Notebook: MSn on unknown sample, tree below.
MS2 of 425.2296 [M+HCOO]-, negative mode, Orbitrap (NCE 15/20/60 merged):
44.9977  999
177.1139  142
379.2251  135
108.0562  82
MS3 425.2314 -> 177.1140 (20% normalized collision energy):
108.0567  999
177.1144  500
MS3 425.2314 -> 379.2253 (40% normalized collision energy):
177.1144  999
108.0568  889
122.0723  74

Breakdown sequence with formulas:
C22H29N6O3- -(C13H16N2O3)-> C9H13N4-
C22H29N6O3- -(CH2O2)-> C21H27N6O-
FORMULA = C21H28N6O
SMILES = Cc1nccc(N2CCN(C(=O)NC3CCCN(c4ccccc4)C3)CC2)n1
